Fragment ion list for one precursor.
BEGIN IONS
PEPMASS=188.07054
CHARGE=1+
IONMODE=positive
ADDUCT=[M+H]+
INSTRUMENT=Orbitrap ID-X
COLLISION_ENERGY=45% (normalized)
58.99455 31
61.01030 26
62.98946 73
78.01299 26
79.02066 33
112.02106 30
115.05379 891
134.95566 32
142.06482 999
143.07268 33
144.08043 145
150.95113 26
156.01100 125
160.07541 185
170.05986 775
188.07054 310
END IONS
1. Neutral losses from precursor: H2O (water) to 170.05986; CO (carbon monoxide) to 160.07541; CH2O2 (formic acid (or H2O + CO)) to 142.06482
2. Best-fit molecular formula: C11H9NO2
3. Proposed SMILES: c1cccc2c(C)c(C(=O)O)cnc12
4. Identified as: 4-methylquinoline-3-carboxylic acid
